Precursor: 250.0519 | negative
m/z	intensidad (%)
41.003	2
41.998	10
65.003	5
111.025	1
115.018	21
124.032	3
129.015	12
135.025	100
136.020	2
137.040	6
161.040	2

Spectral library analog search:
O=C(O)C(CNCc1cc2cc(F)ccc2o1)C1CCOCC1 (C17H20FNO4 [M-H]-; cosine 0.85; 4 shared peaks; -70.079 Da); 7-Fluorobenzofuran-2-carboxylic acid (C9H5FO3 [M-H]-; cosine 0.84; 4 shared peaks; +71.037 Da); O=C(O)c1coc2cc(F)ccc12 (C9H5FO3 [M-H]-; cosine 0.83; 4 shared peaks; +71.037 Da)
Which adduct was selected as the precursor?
[M-H]-
Candidate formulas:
C12H10FNO4 (-0.8 ppm), C8H9N7OS (+1.0 ppm), C6H11FN5O3P (+3.3 ppm), C13H11F2NS (+4.6 ppm); 11 CHNOPSFCl formulas within 5 ppm
State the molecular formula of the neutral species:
C12H10FNO4
Peak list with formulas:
115.018 C8H3O-, 41.998 CNO-
Functional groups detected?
carboxylic acid; amide; benzene ring; furan; aryl fluoride
Putative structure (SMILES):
CC(NC(=O)c1cc2cc(F)ccc2o1)C(=O)O
Which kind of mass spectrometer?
Orbitrap ID-X
Which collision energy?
60% (normalized)
